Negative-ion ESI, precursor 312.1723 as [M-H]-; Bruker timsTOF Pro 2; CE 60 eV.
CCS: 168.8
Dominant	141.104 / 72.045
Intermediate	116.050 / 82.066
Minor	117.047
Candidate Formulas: C18H23N3O2 (+1.8 ppm), C8H21F2N9O2 (+3.0 ppm), C10H27N5O4S (+3.8 ppm), C11H20FN9O (+6.7 ppm), C13H29FNO4P (-7.2 ppm); 26 CHNOPSFCl formulas within 10 ppm
Formula: C18H23N3O2
Fragments: 141.104 C7H13N2O-; 116.050 C8H6N-; 82.066 C5H8N-; 72.045 C3H6NO-
Rdbe: 9
Smiles: CNC(=O)C1CCCN(C(=O)CCc2c[nH]c3ccccc23)C1
